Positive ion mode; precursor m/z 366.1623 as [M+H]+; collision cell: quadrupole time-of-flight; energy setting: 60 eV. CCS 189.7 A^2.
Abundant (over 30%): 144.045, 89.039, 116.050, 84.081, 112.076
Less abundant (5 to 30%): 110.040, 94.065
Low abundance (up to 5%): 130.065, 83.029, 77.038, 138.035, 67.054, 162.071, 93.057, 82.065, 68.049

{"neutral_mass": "365.1540", "formula": "C21H20FN3O2", "rdbe": "13", "groups": "amide; benzene ring; indole; piperidine; aryl fluoride", "smiles": "O=C(Nc1ccc(F)cc1)C1CCN(C(=O)c2cc3ccccc3[nH]2)CC1", "name": "N-(4-fluorophenyl)-1-(1H-indole-2-carbonyl)piperidine-4-carboxamide"}
